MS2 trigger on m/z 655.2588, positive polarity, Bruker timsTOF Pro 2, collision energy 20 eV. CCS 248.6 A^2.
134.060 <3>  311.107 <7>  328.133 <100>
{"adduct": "[2M+H]+", "formula": "C14H21N3O4S", "groups": "amide, sulfonamide, benzene ring, morpholine", "smiles": "CC1CN(S(=O)(=O)NCc2ccc(C(N)=O)cc2)CC(C)O1"}
